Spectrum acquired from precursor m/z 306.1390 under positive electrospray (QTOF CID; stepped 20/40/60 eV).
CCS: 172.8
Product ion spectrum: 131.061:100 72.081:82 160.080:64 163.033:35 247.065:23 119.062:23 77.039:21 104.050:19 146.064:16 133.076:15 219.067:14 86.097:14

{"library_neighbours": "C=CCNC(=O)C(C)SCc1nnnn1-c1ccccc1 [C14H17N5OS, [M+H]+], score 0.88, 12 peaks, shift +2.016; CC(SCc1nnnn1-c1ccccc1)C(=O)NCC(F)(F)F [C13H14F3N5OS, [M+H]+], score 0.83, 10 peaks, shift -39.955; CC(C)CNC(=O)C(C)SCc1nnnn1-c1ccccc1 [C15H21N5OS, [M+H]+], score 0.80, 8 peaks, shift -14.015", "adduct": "[M+H]+", "candidate_formulas": "C14H19N5OS (+2.3 ppm), C8H22Cl2FN7 (+6.4 ppm), C14H16FN5O2 (+9.6 ppm); 27 CHNOPSFCl formulas within 10 ppm", "formula": "C14H19N5OS", "diagnostic_ions": "77.039 = phenyl", "smiles": "CCCNC(=O)C(C)SCc1nnnn1-c1ccccc1"}
